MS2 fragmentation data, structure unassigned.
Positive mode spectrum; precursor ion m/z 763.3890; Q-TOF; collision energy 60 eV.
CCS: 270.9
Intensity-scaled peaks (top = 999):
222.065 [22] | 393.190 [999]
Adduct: [2M+Na]+
Fragments: 393.190 C20H26N4NaO3+
Formula: C20H26N4O3
Smiles: Cn1cc(NC(=O)N2CCOC3(CCOCC3)CC2)c(-c2ccccc2)n1
Name: N-(1-methyl-3-phenyl-1H-pyrazol-4-yl)-3,7-dioxa-10-azaspiro[5.6]dodecane-10-carboxamide
